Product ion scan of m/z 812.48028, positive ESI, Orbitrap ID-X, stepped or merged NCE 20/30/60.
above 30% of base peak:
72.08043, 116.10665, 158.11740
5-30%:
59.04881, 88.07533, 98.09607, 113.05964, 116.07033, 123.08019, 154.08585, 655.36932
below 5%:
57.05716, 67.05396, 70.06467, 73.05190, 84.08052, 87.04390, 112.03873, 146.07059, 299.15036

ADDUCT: [M+H]+
PRECURSOR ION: C43H66N5O10+
FORMULA: C43H65N5O10
RDBE: 14
CLASS: Carbohydrates and carbohydrate conjugates
NAME: Telithromycin
SMILES: CCC1OC(=O)C(C)C(=O)C(C)C(OC2OC(C)CC(N(C)C)C2O)C(C)(OC)CC(C)C(=O)C(C)C2N(CCCCn3cnc(-c4cccnc4)c3)C(=O)OC12C
